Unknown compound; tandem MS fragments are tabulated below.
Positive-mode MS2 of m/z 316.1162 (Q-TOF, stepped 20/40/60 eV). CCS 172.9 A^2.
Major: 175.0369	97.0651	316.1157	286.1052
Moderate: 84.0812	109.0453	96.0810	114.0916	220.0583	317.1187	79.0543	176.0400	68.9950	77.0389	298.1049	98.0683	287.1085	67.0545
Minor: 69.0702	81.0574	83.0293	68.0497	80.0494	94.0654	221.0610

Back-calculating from [M+H-H2O]+, 316.1162 + 17.0033 yields a neutral mass of 333.1195 Da.
Taking C15H18F3NO4 from the 62 candidates at 10 ppm (+2.1 ppm error, RDBE 6).
The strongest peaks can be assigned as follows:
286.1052 C14H15F3NO2+, loss of formaldehyde (CH2O)
175.0369 C8H6F3O+, loss of C7H11NO2
97.0651 C6H9O+, loss of C9H8F3NO2
96.0810 C6H10N+, loss of C9H7F3O3
84.0812 C5H10N+, loss of C10H7F3O3
The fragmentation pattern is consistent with O=C(Cc1ccc(OC(F)(F)F)cc1)NCC1(O)CCOCC1, formula C15H18F3NO4.
